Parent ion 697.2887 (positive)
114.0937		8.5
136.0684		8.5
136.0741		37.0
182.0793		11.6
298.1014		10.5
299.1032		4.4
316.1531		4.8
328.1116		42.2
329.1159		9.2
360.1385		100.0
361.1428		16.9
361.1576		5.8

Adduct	[2M+Na]+
Neutral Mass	337.1501
Formula	C15H22F3NO4
Groups	carboxylic acid, amide, methoxy, pyrrolidine, trifluoromethyl
Smiles	COCC1(C(=O)O)CCCN1C(=O)C1CCCC(C(F)(F)F)C1
Name	2-(methoxymethyl)-1-[3-(trifluoromethyl)cyclohexanecarbonyl]pyrrolidine-2-carboxylic acid
Instrument	Bruker timsTOF Pro 2
Collision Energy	60 eV
Ccs	243.7
